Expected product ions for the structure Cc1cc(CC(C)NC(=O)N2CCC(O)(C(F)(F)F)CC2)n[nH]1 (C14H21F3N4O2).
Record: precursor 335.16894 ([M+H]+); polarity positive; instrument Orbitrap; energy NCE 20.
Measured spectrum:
MEDIUM (5-30%) at m/z 335.16882 [C14H22F3N4O2+], 123.09132 [C7H11N2+].
TALL (30-100%) at m/z 166.09717 [C8H12N3O+], 170.07843 [C6H11F3NO+].
